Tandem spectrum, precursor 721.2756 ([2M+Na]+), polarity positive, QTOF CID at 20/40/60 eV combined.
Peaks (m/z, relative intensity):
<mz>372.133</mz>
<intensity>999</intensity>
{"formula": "C20H19N3O3"}
